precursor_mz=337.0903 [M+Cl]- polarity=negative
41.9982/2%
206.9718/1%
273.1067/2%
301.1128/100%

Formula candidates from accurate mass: C11H21ClF2N2O3 (+0.1 ppm), C10H22O10 (-1.3 ppm), C9H17F3N4O4 (+2.3 ppm), C15H18N4OS (+2.5 ppm); 19 CHNOPSFCl formulas within 5 ppm. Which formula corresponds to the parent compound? C15H18N4OS. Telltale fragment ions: 41.9982 = cyanate. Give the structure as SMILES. Cc1ccc(C)c(C2CCCN2C(=O)Nc2cnns2)c1. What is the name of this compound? 2-(2,5-dimethylphenyl)-N-(1,2,3-thiadiazol-5-yl)pyrrolidine-1-carboxamide. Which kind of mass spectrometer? Orbitrap ID-X. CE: NCE 15%.
